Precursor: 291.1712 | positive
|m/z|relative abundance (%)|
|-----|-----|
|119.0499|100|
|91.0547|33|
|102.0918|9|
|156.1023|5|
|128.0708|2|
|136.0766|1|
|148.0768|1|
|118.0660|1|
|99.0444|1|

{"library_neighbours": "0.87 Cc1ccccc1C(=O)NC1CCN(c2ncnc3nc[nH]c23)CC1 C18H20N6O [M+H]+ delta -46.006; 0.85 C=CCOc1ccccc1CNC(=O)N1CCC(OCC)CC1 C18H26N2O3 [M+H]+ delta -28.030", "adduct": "[M+H]+", "neutral_mass": "290.1630", "candidate_formulas": "C14H27O4P (-2.7 ppm), C16H22N2O3 (+3.0 ppm), C11H23ClN6O (+6.0 ppm); 15 CHNOPSFCl formulas within 10 ppm", "formula": "C16H22N2O3", "precursor_ion": "C16H23N2O3+", "smiles": "Cc1cccc(C(=O)NCCC(=O)N2CCOC(C)C2)c1", "instrument": "Bruker timsTOF Pro 2", "collision_energy": "40 eV", "ccs": "174.1"}
